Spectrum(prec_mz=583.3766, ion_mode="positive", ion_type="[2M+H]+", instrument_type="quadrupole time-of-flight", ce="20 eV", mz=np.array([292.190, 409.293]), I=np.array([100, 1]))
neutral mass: 291.1834
formula: C17H25NO3
fragments: 292.190 C17H26NO3+
